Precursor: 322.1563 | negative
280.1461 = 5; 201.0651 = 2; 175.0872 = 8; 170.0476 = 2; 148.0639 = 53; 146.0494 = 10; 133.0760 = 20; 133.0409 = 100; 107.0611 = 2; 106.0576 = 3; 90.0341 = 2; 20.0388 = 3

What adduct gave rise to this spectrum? [M-H]-. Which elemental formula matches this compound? C19H21N3O2. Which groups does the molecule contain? amide, lactam, aniline nitrogen, benzene ring. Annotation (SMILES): CC(=O)Nc1cccc(NC2CCN(c3ccc(C)cc3)C2=O)c1. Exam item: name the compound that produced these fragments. N-(3-{[1-(4-methylphenyl)-2-oxopyrrolidin-3-yl]amino}phenyl)acetamide. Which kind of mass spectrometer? Bruker timsTOF Pro 2. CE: 40 eV. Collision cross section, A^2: 187.0.
